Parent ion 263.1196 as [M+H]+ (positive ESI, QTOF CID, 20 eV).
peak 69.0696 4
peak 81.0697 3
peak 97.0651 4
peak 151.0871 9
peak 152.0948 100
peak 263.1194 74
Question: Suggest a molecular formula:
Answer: C14H15FN2O2
Question: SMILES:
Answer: Fc1ccccc1OCc1nnc(C2CCCC2)o1
Question: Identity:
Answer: 2-cyclopentyl-5-[(2-fluorophenoxy)methyl]-1,3,4-oxadiazole
